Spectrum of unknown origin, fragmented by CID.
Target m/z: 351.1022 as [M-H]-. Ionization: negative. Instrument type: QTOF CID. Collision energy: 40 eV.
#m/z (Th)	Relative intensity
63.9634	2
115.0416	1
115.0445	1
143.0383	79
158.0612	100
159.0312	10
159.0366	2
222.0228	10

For [M-H]- the neutral molecule weighs 351.1022 + 1.0073 = 352.1095.
Exam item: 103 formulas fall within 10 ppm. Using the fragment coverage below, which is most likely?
C14H14F2N6O3 -0.2 ppm, 99%
C16H20N2O5S +0.5 ppm, 100%
C18H17N4O2P +1.6 ppm, 99%
C16H18ClFN4O2 -2.1 ppm, 99%
C17H13FN6O2 +3.1 ppm, 99%
m/z 63.9634 fits O2S- from C16H20N2O5S but has no sub-formula in C14H14F2N6O3.
Highest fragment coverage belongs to C16H20N2O5S, which deviates by +0.5 ppm and has RDBE 8.
What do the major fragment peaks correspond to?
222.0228 C10H8NO3S-, loss of C6H11NO2
158.0612 C10H8NO-, loss of C6H11NO4S
Assigned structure OC(=O)CN(C(C)CC)S(=O)(=O)c1ccc(OC)c2cccnc12; molecular formula C16H20N2O5S.
Chiral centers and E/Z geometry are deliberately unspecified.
